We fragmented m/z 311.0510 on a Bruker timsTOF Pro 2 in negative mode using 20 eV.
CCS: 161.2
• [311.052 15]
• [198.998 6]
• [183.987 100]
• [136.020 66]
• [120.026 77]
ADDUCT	[M-H]-
FORMULA	C13H13FN2O4S
SMILES	CC1(C(=O)O)CCCN1S(=O)(=O)c1cccc(F)c1C#N
